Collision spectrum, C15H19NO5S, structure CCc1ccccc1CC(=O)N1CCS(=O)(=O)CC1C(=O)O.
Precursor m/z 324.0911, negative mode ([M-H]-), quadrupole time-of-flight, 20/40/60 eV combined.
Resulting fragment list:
119.0862 ... 50, 134.0278 ... 29, 178.0178 ... 13, 188.1081 ... 100, 280.1008 ... 5
